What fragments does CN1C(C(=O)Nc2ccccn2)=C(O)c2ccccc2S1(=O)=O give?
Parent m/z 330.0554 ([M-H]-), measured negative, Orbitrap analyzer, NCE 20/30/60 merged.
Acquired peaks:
Abundant (30-100%): 266.092 [C15H12N3O2-], 146.060 [C9H8NO-], 131.037 [C8H5NO-], 93.045 [C5H5N2-]. Less abundant (5-30%): 210.022 [C9H8NO3S-], 168.996, 162.066 [C8H8N3O-], 119.049 [C8H7O-].
